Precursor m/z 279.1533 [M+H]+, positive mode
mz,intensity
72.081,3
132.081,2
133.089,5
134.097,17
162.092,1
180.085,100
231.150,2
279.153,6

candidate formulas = C15H22N2OS (+2.7 ppm), C13H24FO3P (+4.7 ppm), C7H18F4N6O (-6.5 ppm), C17H23ClO (+8.2 ppm); 18 CHNOPSFCl formulas within 10 ppm
formula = C15H22N2OS
precursor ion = C15H23N2OS+
fragments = 180.085 C10H14NS+, 134.097 C9H12N+, 133.089 C9H11N+
rdbe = 6
groups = amide; aniline nitrogen; thioether; benzene ring; pyrrolidine
smiles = CSCc1cccc(NC(C)C(=O)N2CCCC2)c1
instrument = Bruker timsTOF Pro 2
collision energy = 20 eV
ccs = 166.3
